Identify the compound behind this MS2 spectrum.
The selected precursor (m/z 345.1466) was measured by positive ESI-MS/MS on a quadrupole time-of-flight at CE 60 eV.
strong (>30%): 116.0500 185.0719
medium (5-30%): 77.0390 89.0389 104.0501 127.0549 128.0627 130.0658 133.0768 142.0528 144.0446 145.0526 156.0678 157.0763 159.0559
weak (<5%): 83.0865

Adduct [M+H]+ -> M = 345.1466 - 1.0073 = 344.1393 Da
Of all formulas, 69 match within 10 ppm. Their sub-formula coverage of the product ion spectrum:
C16H17FN6O2 -1.1 ppm, 100%
C11H18ClFN10 +1.4 ppm, 100%
C19H16N6O +2.2 ppm, 100%
C17H21N4O2P -2.6 ppm, 100%
Coverage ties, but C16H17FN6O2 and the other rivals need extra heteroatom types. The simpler C19H16N6O is right (+2.2 ppm; RDBE 15).
How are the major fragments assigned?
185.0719 C11H9N2O+, loss of C8H8N4
157.0763 C10H9N2+, loss of C9H8N4O
156.0678 C10H8N2+, loss of C9H9N4O
142.0528 C9H6N2+, loss of C10H11N4O
77.0390 C6H5+, loss of C13H12N6O; phenyl
Here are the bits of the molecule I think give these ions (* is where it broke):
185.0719 *C(=O)c1cn(-c2ccccc2)nc1C
157.0763 *c1cn(-c2ccccc2)nc1C
156.0678 *c1cn(-c2ccccc2)nc1C
142.0528 *c1cn(-c2ccccc2)nc1*
So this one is 3-methyl-1-phenyl-N-(4-phenyl-4H-1,2,4-triazol-3-yl)-1H-pyrazole-4-carboxamide, C19H16N6O, with SMILES c1(NC(=O)c2cn(-c3ccccc3)nc2C)nncn1-c1ccccc1.
